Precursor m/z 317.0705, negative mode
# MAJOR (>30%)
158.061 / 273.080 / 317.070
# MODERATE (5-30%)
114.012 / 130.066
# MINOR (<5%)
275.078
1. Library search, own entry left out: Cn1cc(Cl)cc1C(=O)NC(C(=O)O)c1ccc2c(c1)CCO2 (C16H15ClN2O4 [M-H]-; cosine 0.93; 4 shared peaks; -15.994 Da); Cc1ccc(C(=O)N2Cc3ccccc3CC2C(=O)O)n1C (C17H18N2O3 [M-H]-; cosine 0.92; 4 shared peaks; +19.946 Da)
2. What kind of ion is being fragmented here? [M-H]-
3. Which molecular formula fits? C16H15ClN2O3
4. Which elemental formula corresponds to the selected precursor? C16H14ClN2O3-
5. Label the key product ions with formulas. 273.080 C15H14ClN2O-, 158.061 C10H8NO-, 114.012 C5H5ClN-
6. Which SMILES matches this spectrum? Cn1cc(Cl)cc1C(=O)N1Cc2ccccc2CC1C(=O)O
7. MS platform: Bruker timsTOF Pro 2
8. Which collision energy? 20 eV
9. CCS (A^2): 174.5
